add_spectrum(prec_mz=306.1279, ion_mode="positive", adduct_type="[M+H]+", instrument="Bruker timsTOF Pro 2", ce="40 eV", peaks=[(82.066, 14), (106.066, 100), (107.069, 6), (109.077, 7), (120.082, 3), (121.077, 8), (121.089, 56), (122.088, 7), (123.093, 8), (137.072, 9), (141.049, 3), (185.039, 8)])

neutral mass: 305.1198
precursor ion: C15H20N3O2S+
formula: C15H19N3O2S
rdbe: 8
smiles: CCc1ccccc1NS(=O)(=O)c1cn2c(n1)CCCC2
name: N-(2-ethylphenyl)-5H,6H,7H,8H-imidazo[1,2-a]pyridine-2-sulfonamide
